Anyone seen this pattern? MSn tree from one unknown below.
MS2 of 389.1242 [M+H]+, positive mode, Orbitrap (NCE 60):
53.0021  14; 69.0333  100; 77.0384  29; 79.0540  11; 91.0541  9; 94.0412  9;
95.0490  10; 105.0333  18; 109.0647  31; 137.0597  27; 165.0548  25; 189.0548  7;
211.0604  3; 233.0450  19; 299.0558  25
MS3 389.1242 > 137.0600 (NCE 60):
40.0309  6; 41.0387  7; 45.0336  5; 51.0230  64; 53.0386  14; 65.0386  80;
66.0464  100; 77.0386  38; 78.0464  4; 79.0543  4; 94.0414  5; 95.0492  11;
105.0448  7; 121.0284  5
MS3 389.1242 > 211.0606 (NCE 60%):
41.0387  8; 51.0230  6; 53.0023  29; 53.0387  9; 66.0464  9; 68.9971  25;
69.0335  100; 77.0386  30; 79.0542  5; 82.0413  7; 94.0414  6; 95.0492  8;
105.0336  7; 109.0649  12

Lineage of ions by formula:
C20H21O8+ -(C12H12O6)-> C8H9O2+
C20H21O8+ -(C10H10O3)-> C10H11O5+
- So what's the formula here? C20H20O8
- Superclass/class: Organooxygen compounds / Carbonyl compounds
- Pathway/superclass/class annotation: Polyketides; Cyclic polyketides
- Annotated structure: CC=Cc1occ(C(=O)c2c(OC)cc(OC)cc2C(=O)OC)c(=O)c1OC
- What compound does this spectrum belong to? 3-O-methylfunicone
